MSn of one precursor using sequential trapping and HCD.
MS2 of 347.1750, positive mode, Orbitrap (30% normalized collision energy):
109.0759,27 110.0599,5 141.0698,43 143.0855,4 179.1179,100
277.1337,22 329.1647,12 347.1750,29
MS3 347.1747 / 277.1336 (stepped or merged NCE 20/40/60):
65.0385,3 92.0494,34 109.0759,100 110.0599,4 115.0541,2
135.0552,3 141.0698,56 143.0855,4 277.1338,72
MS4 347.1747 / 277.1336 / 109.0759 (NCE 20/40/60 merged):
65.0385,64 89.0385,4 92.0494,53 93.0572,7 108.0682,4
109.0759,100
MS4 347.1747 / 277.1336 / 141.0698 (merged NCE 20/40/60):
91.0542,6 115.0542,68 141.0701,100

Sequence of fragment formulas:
C22H23N2O2+, minus C4H6O gives C18H17N2O+, minus C12H8O gives C6H9N2+
C22H23N2O2+, minus C4H6O gives C18H17N2O+, minus C7H8N2O gives C11H9+
{"adduct": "[M+H]+", "formula": "C22H22N2O2", "smiles": "CC(C)C(=O)Nc1cccc(NC(=O)Cc2cccc3ccccc23)c1"}
